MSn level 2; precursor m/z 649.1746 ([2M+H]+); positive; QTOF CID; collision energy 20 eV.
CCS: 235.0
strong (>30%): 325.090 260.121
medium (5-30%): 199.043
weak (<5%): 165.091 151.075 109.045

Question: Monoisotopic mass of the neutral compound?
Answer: 324.0832
Question: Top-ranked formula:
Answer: C16H17FO4S
Question: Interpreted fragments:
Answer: 325.090 C16H18FO4S+
Question: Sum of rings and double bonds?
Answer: 8
Question: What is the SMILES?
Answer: COc1cc(C)c(S(=O)(=O)Cc2cccc(F)c2)cc1OC
